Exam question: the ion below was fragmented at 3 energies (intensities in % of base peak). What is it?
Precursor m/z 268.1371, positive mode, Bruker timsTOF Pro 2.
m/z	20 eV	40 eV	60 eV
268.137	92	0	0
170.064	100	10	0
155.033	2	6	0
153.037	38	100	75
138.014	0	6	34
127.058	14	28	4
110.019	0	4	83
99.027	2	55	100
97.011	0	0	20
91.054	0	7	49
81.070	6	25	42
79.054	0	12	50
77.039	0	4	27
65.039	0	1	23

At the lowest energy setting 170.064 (C8H12NOS+) is the base peak; at the highest, 99.027 (C5H7S+) is.
Question: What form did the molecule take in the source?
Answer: [M+H]+
Question: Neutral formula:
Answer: C14H21NO2S
Question: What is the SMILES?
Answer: CCc1sc(C(=O)NC2CCC(O)CC2)cc1C
